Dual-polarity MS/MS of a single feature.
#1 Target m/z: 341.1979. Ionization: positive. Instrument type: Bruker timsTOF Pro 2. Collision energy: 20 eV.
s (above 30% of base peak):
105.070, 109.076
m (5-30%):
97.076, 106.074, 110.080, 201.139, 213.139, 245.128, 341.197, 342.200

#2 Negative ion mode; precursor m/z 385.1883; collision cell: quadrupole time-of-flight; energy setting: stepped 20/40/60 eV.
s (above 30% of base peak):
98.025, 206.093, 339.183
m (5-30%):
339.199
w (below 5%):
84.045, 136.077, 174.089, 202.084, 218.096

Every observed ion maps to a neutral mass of 340.1906 from 341.1979 as [M+H]+; 340.1901 from 385.1883 as [M+HCOO]-.
Formula: C19H24N4O2
Fragments: from the [M+HCOO]- precursor, 339.183 C19H23N4O2-, 206.093 C10H12N3O2-, 98.025 C4H4NO2-
Smiles: CCn1cc(CNC(=O)C2CC(=O)N(Cc3ccc(C)cc3)C2)cn1
Name: N-[(1-ethyl-1H-pyrazol-4-yl)methyl]-1-[(4-methylphenyl)methyl]-5-oxopyrrolidine-3-carboxamide
